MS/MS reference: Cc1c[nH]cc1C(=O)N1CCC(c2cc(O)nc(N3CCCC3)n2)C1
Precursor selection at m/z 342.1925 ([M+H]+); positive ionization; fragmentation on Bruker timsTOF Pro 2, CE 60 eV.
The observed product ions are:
**WEAK (below 5%)** 94.066 / 96.081 / 122.060 / 135.057 / 139.088 / 140.083 / 164.082 / 218.129 / 235.155
**MEDIUM (5-30%)** 80.050 / 97.076 / 192.114 / 204.114
**STRONG (above 30% of base peak)** 108.045 / 110.061 / 206.130
CCS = 179.5
